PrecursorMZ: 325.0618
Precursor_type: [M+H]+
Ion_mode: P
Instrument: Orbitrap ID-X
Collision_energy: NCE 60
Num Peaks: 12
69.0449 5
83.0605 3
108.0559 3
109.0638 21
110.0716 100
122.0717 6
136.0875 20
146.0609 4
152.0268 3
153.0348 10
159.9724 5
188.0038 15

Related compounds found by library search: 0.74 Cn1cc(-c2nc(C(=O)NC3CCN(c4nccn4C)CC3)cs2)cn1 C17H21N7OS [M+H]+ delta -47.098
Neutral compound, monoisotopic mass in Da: 324.0545
Give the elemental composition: C14H14Cl2N4O
Which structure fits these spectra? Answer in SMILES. CC(C(=O)Nc1cc(Cl)ccc1Cl)N1CCn2ccnc21
